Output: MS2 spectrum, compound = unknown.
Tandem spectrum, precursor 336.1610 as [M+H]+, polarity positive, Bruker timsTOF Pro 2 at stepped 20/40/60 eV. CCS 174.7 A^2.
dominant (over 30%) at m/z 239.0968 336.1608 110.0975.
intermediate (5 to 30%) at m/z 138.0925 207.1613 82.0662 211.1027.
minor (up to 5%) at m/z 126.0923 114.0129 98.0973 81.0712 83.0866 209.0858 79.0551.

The [M+H]+ assignment implies a neutral mass of 336.1610 - 1.0073 = 335.1537 Da.
Mass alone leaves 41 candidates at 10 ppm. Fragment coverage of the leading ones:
C18H22FNO4 +1.3 ppm, 100%
C15H23F2NO5 -2.1 ppm, 100%
C14H21N7OS +2.7 ppm, 100%
C18H25NO3S -5.3 ppm, 100%
C11H19F2N7O3 +5.9 ppm, 100%
Fragment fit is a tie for C14H21N7OS and C18H22FNO4. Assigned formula C14H21N7OS (+2.7 ppm, RDBE 8).
What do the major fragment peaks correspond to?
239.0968 C10H15N4OS+, loss of C4H7N3
211.1027 C9H15N4S+, loss of C5H7N3O
207.1613 C11H19N4+, loss of C3H3N3OS
138.0925 C8H12NO+, loss of C6H10N6S
126.0923 C7H12NO+, loss of C7H10N6S
110.0975 C7H12N+, loss of C7H10N6OS
82.0662 C5H8N+, loss of C9H14N6OS
Cleavage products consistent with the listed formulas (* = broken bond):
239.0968 *CC1CCCCN1CC(=O)Nc1nncs1
207.1613 *CN1CCCCC1Cn1nc(C)nc1C
138.0925 *CC1CCCCN1CC(*)=O
126.0923 *C(=O)CN1CCCCC1*
Annotation: Cc1nc(C)n(CC2CCCCN2CC(=O)Nc2nncs2)n1, C14H21N7OS
